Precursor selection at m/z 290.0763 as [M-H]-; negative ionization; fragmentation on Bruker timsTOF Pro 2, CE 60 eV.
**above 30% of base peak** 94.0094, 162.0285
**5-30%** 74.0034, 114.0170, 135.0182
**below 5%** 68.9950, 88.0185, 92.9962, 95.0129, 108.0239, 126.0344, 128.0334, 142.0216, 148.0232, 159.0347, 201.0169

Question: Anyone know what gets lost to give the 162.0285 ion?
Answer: C6H8O3
Question: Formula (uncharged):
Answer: C11H12F3N3O3
Question: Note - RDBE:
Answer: 6
Question: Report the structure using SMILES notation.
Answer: C1CN(c2ccc(C(F)(F)F)nn2)CC(O)(C(=O)O)C1
